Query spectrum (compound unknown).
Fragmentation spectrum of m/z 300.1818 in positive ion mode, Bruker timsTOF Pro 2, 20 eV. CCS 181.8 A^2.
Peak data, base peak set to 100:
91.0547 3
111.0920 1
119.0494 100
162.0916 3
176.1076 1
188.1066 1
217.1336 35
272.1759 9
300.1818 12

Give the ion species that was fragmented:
[M+H]+
Major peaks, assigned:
217.1336 C13H17N2O+, 119.0494 C8H7O+, 91.0547 C7H7+
MolecularFormula:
C16H21N5O
Degree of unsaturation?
9
Structural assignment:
Cc1ccc(C(=O)N2CCN(Cc3cnnn3C)CC2)cc1
